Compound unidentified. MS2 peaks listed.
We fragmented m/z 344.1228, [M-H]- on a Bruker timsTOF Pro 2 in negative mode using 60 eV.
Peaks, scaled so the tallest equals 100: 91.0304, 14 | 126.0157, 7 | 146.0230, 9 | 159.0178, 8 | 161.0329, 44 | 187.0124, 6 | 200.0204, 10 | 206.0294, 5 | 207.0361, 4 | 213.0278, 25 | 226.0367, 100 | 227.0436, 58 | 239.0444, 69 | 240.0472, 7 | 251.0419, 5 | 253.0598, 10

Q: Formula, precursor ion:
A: C15H17F3N3O3-
Q: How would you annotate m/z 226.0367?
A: C10H5F3N2O-
Q: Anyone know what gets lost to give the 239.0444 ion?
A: C4H11NO2
Q: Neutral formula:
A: C15H18F3N3O3
Q: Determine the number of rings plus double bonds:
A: 7
Q: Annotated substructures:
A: ester; amide; methoxy; aniline nitrogen; pyridine; trifluoromethyl
Q: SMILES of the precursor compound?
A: CNC(=O)C1CCCC1Nc1nc(C(F)(F)F)ccc1C(=O)OC
